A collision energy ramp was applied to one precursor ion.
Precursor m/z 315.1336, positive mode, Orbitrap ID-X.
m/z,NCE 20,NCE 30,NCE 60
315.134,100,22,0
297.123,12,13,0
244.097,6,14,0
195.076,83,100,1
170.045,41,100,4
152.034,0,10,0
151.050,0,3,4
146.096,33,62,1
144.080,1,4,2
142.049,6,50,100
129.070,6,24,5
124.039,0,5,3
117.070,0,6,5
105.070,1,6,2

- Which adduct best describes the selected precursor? [M+H]+
- What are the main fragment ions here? 297.123 C17H17N2O3+, 195.076 C9H11N2O3+, 152.034 C7H6NO3+, 146.096 C10H12N+, 129.070 C10H9+
- Composition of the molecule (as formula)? C17H18N2O4
- Enter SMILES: c1[nH]c(C(=O)N2CCOC(c3ccccc3)C2)cc(=O)c1OC
